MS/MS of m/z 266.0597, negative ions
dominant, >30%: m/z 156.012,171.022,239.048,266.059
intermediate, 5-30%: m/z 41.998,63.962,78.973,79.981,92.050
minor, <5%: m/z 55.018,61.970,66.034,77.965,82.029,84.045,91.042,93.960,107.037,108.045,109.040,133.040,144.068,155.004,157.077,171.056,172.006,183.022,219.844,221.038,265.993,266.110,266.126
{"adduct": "[M-H]-", "candidate_formulas": "C14H9F4N (-0.5 ppm), C13H14ClNO3 (+2.8 ppm), C11H13N3O3S (-2.9 ppm); 14 CHNOPSFCl formulas within 5 ppm", "formula": "C11H13N3O3S", "class": "Benzenesulfonamides", "groups": "aniline nitrogen, sulfonamide, benzene ring", "smiles": "O=S(=O)(Nc1onc(C)c1C)c1ccc(N)cc1", "name": "sulfisoxazole", "instrument": "Orbitrap ID-X", "collision_energy": "NCE 20/30/60 merged"}
